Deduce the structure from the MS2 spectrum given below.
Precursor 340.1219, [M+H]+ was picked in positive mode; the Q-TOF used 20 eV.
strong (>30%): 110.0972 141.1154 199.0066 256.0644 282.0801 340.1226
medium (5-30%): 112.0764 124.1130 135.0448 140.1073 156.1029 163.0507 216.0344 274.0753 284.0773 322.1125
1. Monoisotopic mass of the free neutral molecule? 339.1140
2. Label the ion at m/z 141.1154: C8H15NO+
3. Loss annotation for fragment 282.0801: C3H6O
4. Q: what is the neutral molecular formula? C16H21NO5S
5. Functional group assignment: carboxylic acid, sulfonamide, benzene ring, morpholine
6. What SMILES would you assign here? Cc1ccc(S(=O)(=O)N2CC3(CCC3)OCC2C)cc1C(=O)O
7. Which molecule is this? 2-methyl-5-({7-methyl-5-oxa-8-azaspiro[3.5]nonan-8-yl}sulfonyl)benzoic acid
